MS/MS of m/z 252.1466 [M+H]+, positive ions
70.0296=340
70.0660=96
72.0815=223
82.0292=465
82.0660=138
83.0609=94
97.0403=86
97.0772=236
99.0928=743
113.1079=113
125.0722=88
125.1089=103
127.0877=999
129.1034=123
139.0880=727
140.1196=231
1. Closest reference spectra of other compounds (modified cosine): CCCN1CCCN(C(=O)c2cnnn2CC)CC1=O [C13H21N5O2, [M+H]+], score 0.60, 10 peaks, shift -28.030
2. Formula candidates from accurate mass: C11H17N5O2 (+4.4 ppm), C6H18ClN9 (+7.8 ppm), C8H21N5O2S (-9.0 ppm), C10H21NO6 (+9.7 ppm); 8 CHNOPSFCl formulas within 10 ppm
3. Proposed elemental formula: C11H17N5O2
4. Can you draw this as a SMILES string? CCn1nncc1C(=O)N1CC(=O)N(C)C(C)C1
5. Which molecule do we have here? 4-(1-ethyl-1H-1,2,3-triazole-5-carbonyl)-1,6-dimethylpiperazin-2-one
6. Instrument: Bruker timsTOF Pro 2
7. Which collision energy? 40 eV
